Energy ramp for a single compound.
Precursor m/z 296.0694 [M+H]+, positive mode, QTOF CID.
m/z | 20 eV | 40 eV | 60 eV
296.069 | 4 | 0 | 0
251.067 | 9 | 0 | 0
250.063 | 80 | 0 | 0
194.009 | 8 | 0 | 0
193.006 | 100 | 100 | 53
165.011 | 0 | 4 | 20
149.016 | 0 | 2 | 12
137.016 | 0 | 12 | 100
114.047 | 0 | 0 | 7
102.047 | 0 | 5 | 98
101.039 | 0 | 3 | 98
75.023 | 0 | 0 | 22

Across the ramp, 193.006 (C10H6ClO2+) is the base peak at the low end and 137.016 (C8H6Cl+) at the high end.
Elemental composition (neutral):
C14H14ClNO4
What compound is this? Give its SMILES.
o1c(C(=O)NC(C)(C)C(=O)O)c(C)c2cccc(Cl)c12
